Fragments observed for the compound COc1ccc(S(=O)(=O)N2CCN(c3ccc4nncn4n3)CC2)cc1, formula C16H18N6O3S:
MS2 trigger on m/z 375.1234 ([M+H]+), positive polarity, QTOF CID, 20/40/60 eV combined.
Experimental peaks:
strong (>30%): 375.1246 [C16H19N6O3S+]
medium (5-30%): 176.0939 [C8H10N5+] 121.0513 [C5H5N4+] 203.1046 [C9H11N6+] 162.0784 [C7H8N5+] 148.0666
weak (<5%): 171.0119 [C7H7O3S+] 175.0737 [C7H7N6+] 107.0494 [C7H7O+] 121.0766 175.0858 135.0792 123.0448 174.0784 [C8H8N5+] 83.0607 [C4H7N2+] 122.0716
Collision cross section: 186.9
